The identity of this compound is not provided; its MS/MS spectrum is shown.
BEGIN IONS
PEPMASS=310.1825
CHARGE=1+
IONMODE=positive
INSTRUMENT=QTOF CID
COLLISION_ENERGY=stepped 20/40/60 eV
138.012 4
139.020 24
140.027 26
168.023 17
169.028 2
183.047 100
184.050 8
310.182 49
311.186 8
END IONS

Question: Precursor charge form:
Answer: [M+H]+
Question: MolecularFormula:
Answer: C17H24FNO3
Question: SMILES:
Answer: CCC1CCCN(C(=O)c2c(F)ccc(OC)c2OC)CC1
